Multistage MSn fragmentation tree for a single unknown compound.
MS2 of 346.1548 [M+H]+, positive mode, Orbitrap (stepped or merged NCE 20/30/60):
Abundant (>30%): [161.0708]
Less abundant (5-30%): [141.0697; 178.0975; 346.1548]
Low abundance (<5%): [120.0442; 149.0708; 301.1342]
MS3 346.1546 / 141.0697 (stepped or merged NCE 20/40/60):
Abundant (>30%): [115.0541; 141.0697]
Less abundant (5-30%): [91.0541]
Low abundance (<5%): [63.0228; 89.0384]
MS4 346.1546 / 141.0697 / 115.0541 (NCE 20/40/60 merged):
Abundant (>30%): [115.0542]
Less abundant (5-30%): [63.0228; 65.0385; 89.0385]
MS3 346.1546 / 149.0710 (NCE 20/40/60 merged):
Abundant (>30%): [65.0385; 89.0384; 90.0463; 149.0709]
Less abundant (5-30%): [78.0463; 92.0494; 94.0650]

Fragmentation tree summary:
C21H20N3O2+, minus C10H11N3O2 gives C11H9+, minus C2H2 gives C9H7+
C21H20N3O2+, minus C13H11NO gives C8H9N2O+
Deduce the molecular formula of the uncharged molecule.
C21H19N3O2
Q: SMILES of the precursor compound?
Cn1nc(CNC(=O)Cc2cccc3ccccc23)cc1-c1ccco1
